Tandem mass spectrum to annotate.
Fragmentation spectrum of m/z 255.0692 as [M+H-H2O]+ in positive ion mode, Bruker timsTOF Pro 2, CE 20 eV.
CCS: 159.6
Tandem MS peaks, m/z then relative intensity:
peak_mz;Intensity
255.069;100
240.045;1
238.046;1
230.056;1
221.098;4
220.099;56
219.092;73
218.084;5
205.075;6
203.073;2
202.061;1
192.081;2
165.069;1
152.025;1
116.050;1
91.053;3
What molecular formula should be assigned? C15H13ClN2O
Which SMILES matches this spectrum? c1ccc(C#N)cc1CNc1cc(CO)ccc1Cl
